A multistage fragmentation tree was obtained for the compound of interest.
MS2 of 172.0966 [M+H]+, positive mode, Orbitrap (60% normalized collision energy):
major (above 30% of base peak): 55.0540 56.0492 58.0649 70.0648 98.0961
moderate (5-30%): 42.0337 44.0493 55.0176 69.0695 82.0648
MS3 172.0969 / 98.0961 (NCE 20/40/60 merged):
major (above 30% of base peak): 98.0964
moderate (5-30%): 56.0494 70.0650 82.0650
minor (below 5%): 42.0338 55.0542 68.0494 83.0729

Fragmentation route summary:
C8H14NO3+, minus C2H2O3 gives C6H12N+
{"formula": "C8H13NO3", "smiles": "CC(C(=O)O)N1CCCCC1=O"}
